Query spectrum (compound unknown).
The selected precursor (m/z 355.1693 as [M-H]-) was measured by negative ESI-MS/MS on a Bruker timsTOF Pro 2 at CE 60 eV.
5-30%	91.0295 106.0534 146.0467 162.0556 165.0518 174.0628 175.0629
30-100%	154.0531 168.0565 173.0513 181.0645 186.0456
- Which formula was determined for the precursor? C18H20FN6O-
- What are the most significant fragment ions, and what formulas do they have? 186.0456 C10H5FN3-; 173.0513 C10H6FN2-; 168.0565 C10H6N3-; 91.0295 C5H3N2-
- Top-ranked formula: C18H21FN6O
- Structure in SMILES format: C1C(OC)C(c2cn(C)nn2)CN1Cc1c[nH]nc1-c1ccccc1F
